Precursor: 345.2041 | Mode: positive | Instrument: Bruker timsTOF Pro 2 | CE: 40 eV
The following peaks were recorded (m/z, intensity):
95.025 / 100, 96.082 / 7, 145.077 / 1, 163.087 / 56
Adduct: [M+H]+
Formula: C17H24N6O2
Smiles: C1N(C(=O)c2ccn(C3CCCC3)n2)CCCC1(O)Cn1ccnn1
